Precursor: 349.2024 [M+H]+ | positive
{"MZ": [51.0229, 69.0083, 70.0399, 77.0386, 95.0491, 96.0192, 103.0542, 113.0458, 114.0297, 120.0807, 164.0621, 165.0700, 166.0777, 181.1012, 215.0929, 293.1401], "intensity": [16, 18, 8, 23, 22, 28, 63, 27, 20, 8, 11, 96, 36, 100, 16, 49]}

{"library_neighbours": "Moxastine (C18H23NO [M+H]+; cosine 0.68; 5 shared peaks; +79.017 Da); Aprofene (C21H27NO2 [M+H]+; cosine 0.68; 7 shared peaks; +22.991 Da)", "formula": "C21H24N4O", "smiles": "CC(C)(C)n1cnc(C(=O)NCC(c2ccccc2)c2ccccc2)n1", "name": "1-tert-butyl-N-(2,2-diphenylethyl)-1H-1,2,4-triazole-3-carboxamide", "instrument": "Orbitrap ID-X, MSn scans merged into one pseudo-MS2", "collision_energy": "merged NCE 15/20/30/40/60"}
